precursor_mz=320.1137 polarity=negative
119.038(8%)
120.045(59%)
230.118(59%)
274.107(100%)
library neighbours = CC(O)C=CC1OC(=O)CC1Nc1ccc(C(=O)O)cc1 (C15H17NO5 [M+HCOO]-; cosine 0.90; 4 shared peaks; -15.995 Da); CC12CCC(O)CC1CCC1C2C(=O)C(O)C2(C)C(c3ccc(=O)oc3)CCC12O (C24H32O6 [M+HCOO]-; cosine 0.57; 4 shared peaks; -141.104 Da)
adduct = [M+HCOO]-
neutral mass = 275.1158
candidate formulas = C13H19F2NOS (-0.2 ppm), C15H17NO4 (-0.9 ppm), C7H19ClFN5O3 (-2.0 ppm), C16H18FNS (+4.0 ppm); 10 CHNOPSFCl formulas within 5 ppm
formula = C15H17NO4
rdbe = 8
class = Benzoyl derivatives
name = Obscurolide A2
smiles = CC(O)C=CC1OC(=O)CC1Nc1ccc(C=O)cc1
instrument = Orbitrap ID-X
collision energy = NCE 15/20/60 merged
